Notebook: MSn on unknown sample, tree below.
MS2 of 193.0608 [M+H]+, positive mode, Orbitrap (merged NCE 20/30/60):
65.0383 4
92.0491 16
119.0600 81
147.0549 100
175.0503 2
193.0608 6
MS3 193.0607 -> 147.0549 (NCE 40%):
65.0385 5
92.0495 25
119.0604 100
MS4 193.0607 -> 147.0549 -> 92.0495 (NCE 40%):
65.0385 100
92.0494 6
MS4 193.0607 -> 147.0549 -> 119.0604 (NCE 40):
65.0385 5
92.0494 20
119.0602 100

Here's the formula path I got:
C9H9N2O3+ -(CH2O2)-> C8H7N2O+ -(C2HNO)-> C6H6N+
C9H9N2O3+ -(CH2O2)-> C8H7N2O+ -(CO)-> C7H7N2+
1. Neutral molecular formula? C9H8N2O3
2. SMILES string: O=C(O)Cn1c(=O)[nH]c2ccccc21
